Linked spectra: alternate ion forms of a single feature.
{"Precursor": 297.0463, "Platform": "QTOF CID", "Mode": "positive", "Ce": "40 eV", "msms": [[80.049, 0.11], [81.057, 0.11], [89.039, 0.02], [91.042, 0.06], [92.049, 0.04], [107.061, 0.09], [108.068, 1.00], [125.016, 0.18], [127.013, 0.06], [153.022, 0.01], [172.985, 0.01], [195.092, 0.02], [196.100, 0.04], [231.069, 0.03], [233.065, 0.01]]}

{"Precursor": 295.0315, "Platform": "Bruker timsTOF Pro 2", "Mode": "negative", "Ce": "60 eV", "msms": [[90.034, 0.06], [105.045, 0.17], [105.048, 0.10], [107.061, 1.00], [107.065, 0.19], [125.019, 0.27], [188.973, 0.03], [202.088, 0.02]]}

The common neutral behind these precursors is 296.0390 from 297.0463 as [M+H]+; 296.0388 from 295.0315 as [M-H]-.
formula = C13H13ClN2O2S
fragments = from the [M-H]- precursor, 125.019 C5H5N2S-, 107.061 C6H7N2-, 105.045 C6H5N2-, 90.034 C6H4N-
smiles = Cc1cc(S(=O)(=O)Nc2ncccc2C)ccc1Cl
